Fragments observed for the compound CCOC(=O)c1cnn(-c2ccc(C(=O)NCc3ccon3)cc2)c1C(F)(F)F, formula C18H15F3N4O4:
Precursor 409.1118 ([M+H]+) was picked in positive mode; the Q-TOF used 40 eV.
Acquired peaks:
mz[283.033]=1.000 mz[311.065]=0.812 mz[255.038]=0.104 mz[170.024]=0.027 mz[235.032]=0.024
Ion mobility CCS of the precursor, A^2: 198.7
